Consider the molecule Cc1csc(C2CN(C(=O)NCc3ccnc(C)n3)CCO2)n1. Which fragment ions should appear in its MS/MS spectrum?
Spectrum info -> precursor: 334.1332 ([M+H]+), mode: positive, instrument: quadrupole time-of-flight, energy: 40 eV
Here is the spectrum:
Product m/z, Abundance [%], annotation
211.0535, 2, C9H11N2O2S+
185.0752, 4, C8H13N2OS+
150.0667, 100, C7H8N3O+
122.0719, 7, C6H8N3+
114.0377, 30, C5H8NS+
107.0610, 46, C6H7N2+
80.0504, 3, 
72.0452, 6, C3H6NO+
CCS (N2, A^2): 172.5
